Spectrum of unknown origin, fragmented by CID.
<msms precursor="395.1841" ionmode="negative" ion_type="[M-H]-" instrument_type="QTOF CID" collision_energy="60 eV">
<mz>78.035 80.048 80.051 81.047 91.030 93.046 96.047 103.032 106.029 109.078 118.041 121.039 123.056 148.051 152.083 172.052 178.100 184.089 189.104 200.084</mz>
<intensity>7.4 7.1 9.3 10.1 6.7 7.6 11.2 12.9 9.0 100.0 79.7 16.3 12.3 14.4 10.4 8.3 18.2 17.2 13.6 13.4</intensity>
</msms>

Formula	C20H24N6O3
Smiles	COC1(c2nc(-c3ccccn3)no2)CCN(C(=O)c2cc(C(C)C)[nH]n2)CC1
